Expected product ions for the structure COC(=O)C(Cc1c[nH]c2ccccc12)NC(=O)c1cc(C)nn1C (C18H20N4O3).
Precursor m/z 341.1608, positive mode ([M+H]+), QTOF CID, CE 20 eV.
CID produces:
(123.056 32%)[C6H7N2O+] (164.083 9%)[C8H10N3O+] (202.087 23%)[C12H12NO2+] (264.114 13%)[C16H14N3O+] (281.140 70%)[C16H17N4O+] (341.162 100%)[C18H21N4O3+]
Ion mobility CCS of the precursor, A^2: 179.4
